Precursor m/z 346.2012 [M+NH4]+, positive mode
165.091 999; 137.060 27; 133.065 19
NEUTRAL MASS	328.1675
CANDIDATE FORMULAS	C20H24O4 (-0.3 ppm), C15H25ClN4O2 (+2.3 ppm), C14H30Cl2N2O2 (-3.2 ppm), C13H21F5N4 (-3.8 ppm); 21 CHNOPSFCl formulas within 5 ppm
FORMULA	C20H24O4
FRAGMENTS	165.091 C10H13O2+
GROUPS	phenol, methoxy, benzene ring
SMILES	C=CCc1ccc(OC(C)Cc2ccc(O)c(OC)c2)c(OC)c1
INSTRUMENT	Orbitrap ID-X
COLLISION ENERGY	NCE 20%
